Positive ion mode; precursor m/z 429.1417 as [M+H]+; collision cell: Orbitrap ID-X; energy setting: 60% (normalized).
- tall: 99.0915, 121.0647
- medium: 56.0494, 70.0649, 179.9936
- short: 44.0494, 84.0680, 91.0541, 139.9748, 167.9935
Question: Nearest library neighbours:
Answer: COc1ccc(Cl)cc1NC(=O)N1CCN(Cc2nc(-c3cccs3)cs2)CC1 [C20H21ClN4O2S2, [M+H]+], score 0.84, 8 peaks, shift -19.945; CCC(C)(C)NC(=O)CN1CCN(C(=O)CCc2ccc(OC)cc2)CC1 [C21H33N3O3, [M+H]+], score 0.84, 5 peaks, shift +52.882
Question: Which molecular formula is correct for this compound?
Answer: C21H24N4O2S2
Question: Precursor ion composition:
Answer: C21H25N4O2S2+
Question: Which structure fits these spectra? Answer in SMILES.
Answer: COc1ccc(CNC(=O)N2CCN(Cc3nc(-c4cccs4)cs3)CC2)cc1
